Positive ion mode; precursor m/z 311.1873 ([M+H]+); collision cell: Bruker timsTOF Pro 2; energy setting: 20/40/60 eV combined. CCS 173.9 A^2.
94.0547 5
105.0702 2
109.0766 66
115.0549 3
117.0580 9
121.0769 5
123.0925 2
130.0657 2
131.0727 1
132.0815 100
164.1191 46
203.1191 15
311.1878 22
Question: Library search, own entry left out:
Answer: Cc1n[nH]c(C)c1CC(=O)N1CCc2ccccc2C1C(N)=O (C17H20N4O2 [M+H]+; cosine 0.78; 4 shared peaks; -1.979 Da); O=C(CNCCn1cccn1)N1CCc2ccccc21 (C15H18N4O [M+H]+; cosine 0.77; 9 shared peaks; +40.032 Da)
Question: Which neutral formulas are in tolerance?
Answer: C10H24ClFN8 (+1.2 ppm), C18H22N4O (+2.1 ppm), C14H27FO6 (+2.8 ppm), C8H20F2N10O (+3.4 ppm), C18H30S2 (+3.6 ppm); 24 CHNOPSFCl formulas within 10 ppm
Question: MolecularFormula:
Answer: C18H22N4O
Question: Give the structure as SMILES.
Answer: C(C)(C(=O)N1CCc2ccccc21)N1CCc2c(ncn2C)C1
Question: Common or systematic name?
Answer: 1-(2,3-dihydro-1H-indol-1-yl)-2-{1-methyl-1H,4H,5H,6H,7H-imidazo[4,5-c]pyridin-5-yl}propan-1-one
